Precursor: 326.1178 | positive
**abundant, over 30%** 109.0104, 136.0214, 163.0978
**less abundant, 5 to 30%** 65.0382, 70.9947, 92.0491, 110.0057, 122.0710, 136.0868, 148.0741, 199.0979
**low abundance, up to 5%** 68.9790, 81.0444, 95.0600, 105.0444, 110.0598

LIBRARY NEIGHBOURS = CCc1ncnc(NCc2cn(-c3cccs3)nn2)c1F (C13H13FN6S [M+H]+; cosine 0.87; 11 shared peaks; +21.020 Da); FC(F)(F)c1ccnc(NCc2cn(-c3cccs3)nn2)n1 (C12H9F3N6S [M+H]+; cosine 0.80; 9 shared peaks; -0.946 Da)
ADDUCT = [M+H]+
FORMULA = C15H15N7S
PRECURSOR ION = C15H16N7S+
FRAGMENTS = 163.0978 C8H11N4+; 148.0741 C7H8N4+
RDBE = 12
GROUPS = thiophene; pyrazole; pyrimidine
SMILES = Cc1cc(NCc2cn(-c3cccs3)nn2)n2nc(C)cc2n1
INSTRUMENT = Orbitrap ID-X
COLLISION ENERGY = NCE 60
